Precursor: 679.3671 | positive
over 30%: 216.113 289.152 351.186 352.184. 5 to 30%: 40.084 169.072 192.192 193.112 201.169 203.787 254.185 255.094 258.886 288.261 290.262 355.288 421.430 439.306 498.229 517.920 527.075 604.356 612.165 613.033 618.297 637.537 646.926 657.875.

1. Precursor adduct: [2M+Na]+
2. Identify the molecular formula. C18H24N4O2
3. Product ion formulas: 216.113 C12H14N3O+
4. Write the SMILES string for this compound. CCN(CC)c1ccc(C(=O)N2CCCC2c2cc(C)no2)cn1
5. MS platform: Bruker timsTOF Pro 2
6. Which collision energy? 60 eV
7. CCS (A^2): 264.2
